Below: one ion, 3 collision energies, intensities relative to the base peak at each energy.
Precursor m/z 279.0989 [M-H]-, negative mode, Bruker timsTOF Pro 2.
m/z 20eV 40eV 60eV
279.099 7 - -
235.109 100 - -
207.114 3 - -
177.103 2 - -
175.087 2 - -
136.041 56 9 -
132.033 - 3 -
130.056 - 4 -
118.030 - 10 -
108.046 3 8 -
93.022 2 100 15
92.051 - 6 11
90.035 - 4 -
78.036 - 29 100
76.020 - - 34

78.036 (C5H4N-) becomes the base peak at high energy, while 235.109 (C12H15N2O3-) holds that role at low energy.
- Fragmentation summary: 235.109 C12H15N2O3-, 136.041 C7H6NO2-, 93.022 C5H3NO-, 92.051 C6H6N-, 78.036 C5H4N-, 76.020 C5H2N-
- Formula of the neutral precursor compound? C13H16N2O5
- Translate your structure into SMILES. C(=O)(O)C(CCC)NC(=O)c1cccc(C(=O)OC)n1
